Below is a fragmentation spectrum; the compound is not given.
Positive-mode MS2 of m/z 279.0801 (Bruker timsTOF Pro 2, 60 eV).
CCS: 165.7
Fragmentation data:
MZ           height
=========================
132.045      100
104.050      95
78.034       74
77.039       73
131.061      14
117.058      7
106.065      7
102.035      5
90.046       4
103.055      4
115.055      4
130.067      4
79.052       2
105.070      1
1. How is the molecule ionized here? [M+H]+
2. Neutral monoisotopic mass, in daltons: 278.0725
3. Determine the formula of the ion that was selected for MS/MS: C13H15N2O3S+
4. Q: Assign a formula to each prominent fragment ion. 132.045 C8H6NO+; 131.061 C8H7N2+; 117.058 C8H7N+; 106.065 C7H8N+; 104.050 C7H6N+; 102.035 C7H4N+; 90.046 C7H6+; 77.039 C6H5+
5. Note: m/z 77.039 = C6H5+
6. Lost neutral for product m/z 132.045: C5H9NO2S
7. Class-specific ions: 77.039 = phenyl
8. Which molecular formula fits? C13H14N2O3S
9. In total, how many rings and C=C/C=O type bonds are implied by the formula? 8
10. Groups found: amide, aniline nitrogen, sulfonamide, benzene ring, alkyne
11. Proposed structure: C#CCNC(=O)c1ccc(N2CCCS2(=O)=O)cc1
